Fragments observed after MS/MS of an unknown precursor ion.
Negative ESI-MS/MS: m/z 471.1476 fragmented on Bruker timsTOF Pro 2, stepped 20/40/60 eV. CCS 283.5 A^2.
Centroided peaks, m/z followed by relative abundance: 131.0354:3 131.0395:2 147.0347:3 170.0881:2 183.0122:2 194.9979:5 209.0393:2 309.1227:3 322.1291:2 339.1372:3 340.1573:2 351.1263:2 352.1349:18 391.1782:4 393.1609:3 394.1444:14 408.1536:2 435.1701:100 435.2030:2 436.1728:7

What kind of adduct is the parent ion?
[M+Cl]-
What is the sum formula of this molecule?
C20H28N4O5S
Inferred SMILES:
o1nc(C)c(NC(=O)c2cccc(S(=O)(=O)N3CCN(C(CC)CO)CC3)c2)c1C
